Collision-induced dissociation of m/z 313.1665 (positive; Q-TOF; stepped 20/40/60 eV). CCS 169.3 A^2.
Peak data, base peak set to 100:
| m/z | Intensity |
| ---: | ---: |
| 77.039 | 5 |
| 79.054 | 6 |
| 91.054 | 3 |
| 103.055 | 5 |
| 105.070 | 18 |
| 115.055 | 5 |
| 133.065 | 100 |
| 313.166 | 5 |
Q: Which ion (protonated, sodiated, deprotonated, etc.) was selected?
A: [M+H]+
Q: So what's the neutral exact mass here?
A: 312.1586
Q: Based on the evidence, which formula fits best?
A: C17H20N4O2
Q: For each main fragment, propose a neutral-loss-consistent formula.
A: 133.065 C9H9O+, 115.055 C9H7+, 105.070 C8H9+, 103.055 C8H7+, 79.054 C6H7+
Q: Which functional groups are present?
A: amide, benzene ring, piperidine
Q: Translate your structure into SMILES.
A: O=C(C1OCCc2ccccc21)N1CCCCC1c1nc[nH]n1
